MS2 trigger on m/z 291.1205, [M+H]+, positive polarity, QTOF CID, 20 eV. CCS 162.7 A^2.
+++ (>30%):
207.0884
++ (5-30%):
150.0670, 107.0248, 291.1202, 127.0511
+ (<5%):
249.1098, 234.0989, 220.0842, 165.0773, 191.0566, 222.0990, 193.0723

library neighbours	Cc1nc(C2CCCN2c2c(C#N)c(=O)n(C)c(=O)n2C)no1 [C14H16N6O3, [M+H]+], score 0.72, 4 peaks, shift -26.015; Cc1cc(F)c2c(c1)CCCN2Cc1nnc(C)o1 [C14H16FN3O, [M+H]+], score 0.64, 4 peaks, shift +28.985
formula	C12H14N6O3
smiles	c1(C#N)c(N(C)Cc2noc(C)n2)n(C)c(=O)n(C)c1=O
